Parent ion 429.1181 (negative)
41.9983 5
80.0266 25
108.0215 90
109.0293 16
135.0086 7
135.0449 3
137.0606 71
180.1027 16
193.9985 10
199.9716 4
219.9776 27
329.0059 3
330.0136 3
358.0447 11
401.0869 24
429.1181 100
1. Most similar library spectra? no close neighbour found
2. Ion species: [M-H]-
3. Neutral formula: C20H22ClF3N2O3
4. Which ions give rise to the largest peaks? 401.0869 C18H17ClF3N2O3-; 219.9776 C8H2ClF3NO-; 193.9985 C7H4ClF3N-; 180.1027 C10H14NO2-; 137.0606 C8H9O2-
5. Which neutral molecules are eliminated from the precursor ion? C2H4 (ethylene) to 401.0869
6. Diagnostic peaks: 41.9983 = cyanate
7. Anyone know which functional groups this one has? amide, tertiary amine, benzene ring, trifluoromethyl, aryl chloride
8. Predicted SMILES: CCOc1cccc(OCCN(C)C)c1C(=O)Nc1ccc(Cl)c(C(F)(F)F)c1
9. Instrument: Orbitrap ID-X, MSn scans merged into one pseudo-MS2
10. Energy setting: NCE 20/30/40/60 merged
